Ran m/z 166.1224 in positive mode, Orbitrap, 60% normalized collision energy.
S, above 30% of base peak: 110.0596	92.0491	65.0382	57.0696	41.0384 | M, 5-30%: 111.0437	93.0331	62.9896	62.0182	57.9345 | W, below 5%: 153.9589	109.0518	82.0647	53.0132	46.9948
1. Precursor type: [M+H]+
2. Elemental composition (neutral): C10H15NO
3. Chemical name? 2-(2-methylpropoxy)aniline
4. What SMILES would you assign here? CC(C)COc1ccccc1N
